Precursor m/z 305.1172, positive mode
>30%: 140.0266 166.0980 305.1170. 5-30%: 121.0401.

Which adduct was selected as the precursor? [M+H]+
Possible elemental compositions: C15H17ClN4O (+2.7 ppm), C7H21ClN6O3S (+4.9 ppm), C10H17FN6O2S (-6.1 ppm); 51 CHNOPSFCl formulas within 10 ppm
What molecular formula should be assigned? C15H17ClN4O
Translate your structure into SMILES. CC(Nc1ccc(C(=O)N(C)C)cn1)c1ccc(Cl)cn1
What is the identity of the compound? 6-{[(1S)-1-(5-chloropyridin-2-yl)ethyl]amino}-N,N-dimethylpyridine-3-carboxamide
Instrument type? Bruker timsTOF Pro 2
CE: 20 eV
Collision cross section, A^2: 174.5
